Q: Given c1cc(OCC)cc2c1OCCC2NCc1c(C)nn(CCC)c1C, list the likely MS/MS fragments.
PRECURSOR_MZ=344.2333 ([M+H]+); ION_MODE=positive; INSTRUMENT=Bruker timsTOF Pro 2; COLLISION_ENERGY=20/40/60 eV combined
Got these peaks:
+++ [> 30 %] at m/z 344.234 [C20H30N3O2+]; 151.124 [C9H15N2+]; 109.077 [C6H9N2+].
++ [5–30 %] at m/z 139.124 [C8H15N2+]; 177.091 [C11H13O2+]; 108.069 [C6H8N2+]; 94.066 [C6H8N+]; 82.066; 121.065 [C8H9O+].
+ [≤ 5 %] at m/z 97.077 [C5H9N2+]; 149.061 [C9H9O2+]; 95.073; 68.050 [C4H6N+].
